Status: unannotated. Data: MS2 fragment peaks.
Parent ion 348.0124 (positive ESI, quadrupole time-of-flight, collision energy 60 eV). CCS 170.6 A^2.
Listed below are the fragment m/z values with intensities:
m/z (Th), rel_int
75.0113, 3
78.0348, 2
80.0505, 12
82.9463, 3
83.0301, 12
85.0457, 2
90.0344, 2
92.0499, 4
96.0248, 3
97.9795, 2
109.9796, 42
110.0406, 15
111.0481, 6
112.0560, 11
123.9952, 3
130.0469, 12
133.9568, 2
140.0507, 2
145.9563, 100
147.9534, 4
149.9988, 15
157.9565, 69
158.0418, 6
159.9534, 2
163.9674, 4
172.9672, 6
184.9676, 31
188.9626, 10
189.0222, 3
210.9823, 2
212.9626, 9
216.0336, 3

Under [M+H]+, neutral M equals 348.0124 - 1.0073 = 347.0051 Da.
Of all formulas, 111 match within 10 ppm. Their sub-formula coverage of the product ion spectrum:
C10H8F2N5O3PS -0.7 ppm, 99%
C11H8ClF2N5O2S -1.2 ppm, 99%
C13H7FN5O2PS +2.6 ppm, 99%
C13H9Cl2F2N3O2 +3.3 ppm, 100%
Fragments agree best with C13H9Cl2F2N3O2, which has 9 rings plus double bonds and a +3.3 ppm error.
So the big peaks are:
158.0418 C7H6F2NO+, loss of C6H4Cl2N2O
149.9988 C7HFNO2+, loss of C6H9Cl2FN2
145.9563 C5H2Cl2N+, loss of C8H8F2N2O2
130.0469 C6H6F2N+, loss of C7H4Cl2N2O2
112.0560 C6H7FN+, loss of C7H3Cl2FN2O2
110.0406 C6H5FN+, loss of C7H5Cl2FN2O2
109.9796 C5HClN+, loss of C8H9ClF2N2O2
Fragments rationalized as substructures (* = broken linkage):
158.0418 *c1oc(C2CC2)nc1C(F)F
145.9563 *c1ncc(Cl)cc1Cl
Spectrum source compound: O=C(Nc1ncc(Cl)cc1Cl)c1oc(C2CC2)nc1C(F)F, C13H9Cl2F2N3O2.
